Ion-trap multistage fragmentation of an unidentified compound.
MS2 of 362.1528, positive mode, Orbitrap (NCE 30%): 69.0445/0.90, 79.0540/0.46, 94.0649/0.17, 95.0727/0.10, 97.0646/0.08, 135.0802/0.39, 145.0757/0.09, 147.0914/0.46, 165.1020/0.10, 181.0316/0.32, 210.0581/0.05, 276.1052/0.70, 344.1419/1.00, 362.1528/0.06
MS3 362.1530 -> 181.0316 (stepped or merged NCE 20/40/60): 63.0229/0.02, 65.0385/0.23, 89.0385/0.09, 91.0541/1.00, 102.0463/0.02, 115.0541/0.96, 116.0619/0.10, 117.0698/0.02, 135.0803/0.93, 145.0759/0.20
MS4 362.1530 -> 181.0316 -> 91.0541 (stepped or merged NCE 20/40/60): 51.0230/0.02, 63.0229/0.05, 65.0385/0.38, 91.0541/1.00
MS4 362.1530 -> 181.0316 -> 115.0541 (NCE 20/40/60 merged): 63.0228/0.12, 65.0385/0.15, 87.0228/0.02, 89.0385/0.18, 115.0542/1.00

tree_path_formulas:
C18H24N3O3S+ -(C9H15N3O)-> C9H9O2S+ -(C2H2O2S)-> C7H7+
C18H24N3O3S+ -(C9H15N3O)-> C9H9O2S+ -(H2O2S)-> C9H7+
ADDUCT	[M+H]+
FORMULA	C18H23N3O3S
SMILES	O=S(=O)(NC1CC(Cn2cccn2)CC1O)c1cccc(C2CC2)c1
